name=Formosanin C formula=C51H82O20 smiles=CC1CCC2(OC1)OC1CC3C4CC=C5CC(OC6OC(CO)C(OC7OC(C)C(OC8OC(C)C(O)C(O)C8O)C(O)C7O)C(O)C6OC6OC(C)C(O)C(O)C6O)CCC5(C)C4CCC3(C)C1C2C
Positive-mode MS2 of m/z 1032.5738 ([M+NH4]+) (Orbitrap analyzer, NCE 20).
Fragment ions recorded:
85.0280/20
111.0435/23
129.0540/36
147.0649/17
239.0912/59
257.1016/31
275.1120/33
293.1225/100
397.3099/34
415.3194/67
